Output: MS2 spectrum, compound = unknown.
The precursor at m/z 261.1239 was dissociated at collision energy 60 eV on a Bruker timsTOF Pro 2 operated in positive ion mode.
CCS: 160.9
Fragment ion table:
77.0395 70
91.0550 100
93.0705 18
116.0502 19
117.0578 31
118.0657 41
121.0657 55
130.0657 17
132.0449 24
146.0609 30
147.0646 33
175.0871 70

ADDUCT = [M+H]+
FORMULA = C14H16N2O3
SMILES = Cc1cc(C)c2oc(N3CCC(C(=O)O)C3)nc2c1
